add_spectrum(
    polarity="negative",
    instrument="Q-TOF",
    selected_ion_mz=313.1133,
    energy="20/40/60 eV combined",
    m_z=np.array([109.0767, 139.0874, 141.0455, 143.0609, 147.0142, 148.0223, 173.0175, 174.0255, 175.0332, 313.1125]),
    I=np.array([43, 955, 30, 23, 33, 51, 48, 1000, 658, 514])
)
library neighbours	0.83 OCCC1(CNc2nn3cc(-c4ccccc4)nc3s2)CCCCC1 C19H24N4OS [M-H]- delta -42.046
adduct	[M-H]-
formula	C16H18N4OS
precursor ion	C16H17N4OS-
smiles	c1ccc(-c2cn3nc(NCC4CCOCC4)sc3n2)cc1
name	N-[(oxan-4-yl)methyl]-6-phenylimidazo[2,1-b][1,3,4]thiadiazol-2-amine
